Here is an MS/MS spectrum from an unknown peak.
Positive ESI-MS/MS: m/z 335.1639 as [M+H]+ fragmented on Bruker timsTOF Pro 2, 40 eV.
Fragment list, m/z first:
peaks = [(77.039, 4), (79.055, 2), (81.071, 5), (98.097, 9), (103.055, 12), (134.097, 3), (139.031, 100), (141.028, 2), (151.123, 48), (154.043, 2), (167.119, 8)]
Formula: C17H23ClN4O
Smiles: Cc1ccc(CNC2CCCCC2n2cc(CO)nn2)cc1Cl
